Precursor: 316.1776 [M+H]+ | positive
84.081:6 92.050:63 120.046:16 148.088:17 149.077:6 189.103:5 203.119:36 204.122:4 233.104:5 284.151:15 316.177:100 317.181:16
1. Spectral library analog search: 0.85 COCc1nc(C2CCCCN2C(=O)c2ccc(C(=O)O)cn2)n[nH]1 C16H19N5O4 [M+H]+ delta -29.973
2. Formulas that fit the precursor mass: C16H21N5O2 (+2.5 ppm), C11H22ClN9 (+5.2 ppm), C15H25NO6 (+6.8 ppm), C9H26FN7S2 (+8.9 ppm), C10H26ClN5O4 (+9.5 ppm); 23 CHNOPSFCl formulas within 10 ppm
3. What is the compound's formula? C16H21N5O2
4. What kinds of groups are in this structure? amide, methoxy, pyridine, piperidine
5. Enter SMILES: c1(C2CCCCN2C(=O)c2cccc(C)n2)nc(COC)n[nH]1
6. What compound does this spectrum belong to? 2-{2-[3-(methoxymethyl)-1H-1,2,4-triazol-5-yl]piperidine-1-carbonyl}-6-methylpyridine
7. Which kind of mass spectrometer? Bruker timsTOF Pro 2
8. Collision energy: stepped 20/40/60 eV
9. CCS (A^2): 174.0
